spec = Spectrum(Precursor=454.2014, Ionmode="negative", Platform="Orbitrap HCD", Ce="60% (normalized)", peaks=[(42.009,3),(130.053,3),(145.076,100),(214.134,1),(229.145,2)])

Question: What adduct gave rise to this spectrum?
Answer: [M+HCOO]-
Question: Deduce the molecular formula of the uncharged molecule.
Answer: C21H24FN7O
Question: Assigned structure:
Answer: CCc1cccc(-n2nnnc2N2CCN(C(=O)Nc3ccc(C)c(F)c3)CC2)c1
Question: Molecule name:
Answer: 4-[1-(3-ETHYLPHENYL)-1H-1,2,3,4-TETRAZOL-5-YL]-N-(3-FLUORO-4-METHYLPHENYL)PIPERAZINE-1-CARBOXAMIDE
